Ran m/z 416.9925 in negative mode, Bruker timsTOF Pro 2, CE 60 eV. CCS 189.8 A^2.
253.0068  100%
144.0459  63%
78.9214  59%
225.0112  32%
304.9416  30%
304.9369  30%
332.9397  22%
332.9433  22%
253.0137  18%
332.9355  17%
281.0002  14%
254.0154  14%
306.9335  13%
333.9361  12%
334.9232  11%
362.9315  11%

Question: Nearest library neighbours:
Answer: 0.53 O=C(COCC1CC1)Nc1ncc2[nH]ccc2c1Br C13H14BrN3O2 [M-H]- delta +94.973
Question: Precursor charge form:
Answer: [M-H]-
Question: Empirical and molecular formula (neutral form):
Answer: C18H15BrN2O3S
Question: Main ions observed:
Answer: 332.9355 C13H6BrN2O2S-
Question: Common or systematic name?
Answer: 6-bromo-2-{2-[3-methoxy-4-(prop-2-en-1-yloxy)phenyl]ethenyl}-3H,4H-thieno[2,3-d]pyrimidin-4-one
Question: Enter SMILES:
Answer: C=CCOc1ccc(C=Cc2nc3sc(Br)cc3c(=O)[nH]2)cc1OC
